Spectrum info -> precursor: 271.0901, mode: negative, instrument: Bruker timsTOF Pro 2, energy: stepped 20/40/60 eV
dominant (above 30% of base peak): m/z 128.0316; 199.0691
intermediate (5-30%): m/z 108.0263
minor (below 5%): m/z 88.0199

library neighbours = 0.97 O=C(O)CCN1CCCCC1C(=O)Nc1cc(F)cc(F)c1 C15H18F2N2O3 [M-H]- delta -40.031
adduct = [M-H]-
formula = C12H14F2N2O3
groups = carboxylic acid, amide, tertiary amine, benzene ring, aryl fluoride
smiles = Fc1cc(F)cc(NC(=O)CN(C)CCC(=O)O)c1
